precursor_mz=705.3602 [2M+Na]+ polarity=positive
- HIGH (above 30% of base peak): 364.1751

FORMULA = C18H23N5O2
FRAGMENTS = 364.1751 C18H23N5NaO2+
INSTRUMENT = Bruker timsTOF Pro 2
COLLISION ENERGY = 20/40/60 eV combined
CCS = 272.2
